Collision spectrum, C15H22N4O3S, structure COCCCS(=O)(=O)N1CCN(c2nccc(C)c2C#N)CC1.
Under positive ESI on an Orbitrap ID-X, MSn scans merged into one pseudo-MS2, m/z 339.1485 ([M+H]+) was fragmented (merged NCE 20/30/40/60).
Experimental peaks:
STRONG:
45.0334 [C2H5O+],71.0490 [C4H7O+],134.0711 [C7H8N3+],137.0266 [C4H9O3S+],160.0868 [C9H10N3+],201.1134 [C11H13N4+],339.1483 [C15H23N4O3S+]
MEDIUM:
68.0492 [C4H6N+]
